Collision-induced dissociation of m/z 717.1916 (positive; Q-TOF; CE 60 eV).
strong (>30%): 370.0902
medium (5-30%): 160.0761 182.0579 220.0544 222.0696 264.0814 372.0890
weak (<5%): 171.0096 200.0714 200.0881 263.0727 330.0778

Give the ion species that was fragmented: [2M+Na]+. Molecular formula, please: C15H19F2NO4S. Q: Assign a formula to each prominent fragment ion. 222.0696 C10H11F2NNaO+; 220.0544 C10H9F2NNaO+; 182.0579 C10H9NNaO+; 160.0761 C10H10NO+. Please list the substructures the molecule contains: amide; sulfone; benzene ring. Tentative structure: CC(C)S(=O)(=O)CC(=O)N1CCCc2cccc(OC(F)F)c21.
